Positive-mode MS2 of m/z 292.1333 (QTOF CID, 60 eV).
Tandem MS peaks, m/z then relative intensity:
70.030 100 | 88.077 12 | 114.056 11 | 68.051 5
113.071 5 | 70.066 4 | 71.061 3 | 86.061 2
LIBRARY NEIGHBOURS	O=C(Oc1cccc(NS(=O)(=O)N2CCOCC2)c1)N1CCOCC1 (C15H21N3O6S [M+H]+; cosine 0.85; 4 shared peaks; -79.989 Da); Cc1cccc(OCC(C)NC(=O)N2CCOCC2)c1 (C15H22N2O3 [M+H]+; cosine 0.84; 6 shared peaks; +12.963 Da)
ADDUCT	[M+H]+
FORMULA	C11H21N3O4S
PRECURSOR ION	C11H22N3O4S+
FRAGMENTS	114.056 C5H8NO2+, 88.077 C4H10NO+, 70.030 C3H4NO+
SMILES	CCS(=O)(=O)N1CCN(C(=O)N2CCOCC2)CC1
